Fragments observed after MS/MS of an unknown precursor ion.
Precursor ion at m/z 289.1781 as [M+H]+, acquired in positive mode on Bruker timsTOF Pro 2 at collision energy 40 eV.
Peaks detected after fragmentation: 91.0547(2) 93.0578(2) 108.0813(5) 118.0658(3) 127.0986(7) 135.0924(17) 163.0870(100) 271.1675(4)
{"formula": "C14H20N6O", "smiles": "c1(C(C)C)nnc(NC(=O)c2n[nH]c3c2CCCCC3)[nH]1"}
